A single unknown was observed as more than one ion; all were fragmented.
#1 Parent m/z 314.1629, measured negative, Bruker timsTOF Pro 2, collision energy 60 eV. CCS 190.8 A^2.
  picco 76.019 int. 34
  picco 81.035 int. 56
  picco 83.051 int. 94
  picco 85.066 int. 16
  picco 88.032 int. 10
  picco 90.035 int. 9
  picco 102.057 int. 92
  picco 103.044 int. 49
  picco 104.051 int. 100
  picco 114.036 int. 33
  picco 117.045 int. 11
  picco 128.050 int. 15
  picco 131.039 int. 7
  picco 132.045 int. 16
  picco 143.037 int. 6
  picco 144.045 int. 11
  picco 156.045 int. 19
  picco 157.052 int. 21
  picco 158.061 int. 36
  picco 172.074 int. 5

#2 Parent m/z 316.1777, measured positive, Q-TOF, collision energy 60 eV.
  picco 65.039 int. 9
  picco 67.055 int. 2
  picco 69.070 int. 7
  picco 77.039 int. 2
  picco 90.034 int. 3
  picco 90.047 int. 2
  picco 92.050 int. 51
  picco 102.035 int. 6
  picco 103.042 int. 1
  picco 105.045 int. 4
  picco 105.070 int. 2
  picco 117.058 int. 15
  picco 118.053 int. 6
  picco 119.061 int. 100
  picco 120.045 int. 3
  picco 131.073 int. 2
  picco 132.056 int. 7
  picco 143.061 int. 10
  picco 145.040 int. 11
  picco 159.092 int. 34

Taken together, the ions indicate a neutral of 315.1702 from 314.1629 as [M-H]-, 315.1704 from 316.1777 as [M+H]+.
Formula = C16H21N5O2
Fragments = from the [M-H]- precursor, 104.051 C7H6N-, 103.044 C7H5N-, 102.057 C4H8NO2-, 83.051 C5H7O-, 81.035 C5H5O-
Smiles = CCC(OC1CCCC1)C(=O)Nc1ccc(-c2nnn[nH]2)cc1
